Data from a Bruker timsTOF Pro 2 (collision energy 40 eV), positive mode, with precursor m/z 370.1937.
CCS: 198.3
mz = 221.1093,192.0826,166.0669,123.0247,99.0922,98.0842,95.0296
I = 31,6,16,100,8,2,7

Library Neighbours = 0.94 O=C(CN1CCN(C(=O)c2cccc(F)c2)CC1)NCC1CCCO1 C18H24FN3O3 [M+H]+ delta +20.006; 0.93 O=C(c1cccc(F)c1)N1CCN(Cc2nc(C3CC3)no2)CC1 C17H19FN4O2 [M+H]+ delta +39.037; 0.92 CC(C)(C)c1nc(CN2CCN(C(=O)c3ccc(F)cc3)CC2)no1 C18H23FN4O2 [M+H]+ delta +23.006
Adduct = [M+H]+
Formula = C21H24FN3O2
Precursor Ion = C21H25FN3O2+
Fragments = 221.1093 C12H14FN2O+, 166.0669 C9H9FNO+, 123.0247 C7H4FO+
Groups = amide; tertiary amine; benzene ring; piperazine; aryl fluoride
Smiles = Cc1ccc(NC(=O)CN2CCN(C(=O)c3ccc(F)cc3)CC2)cc1C
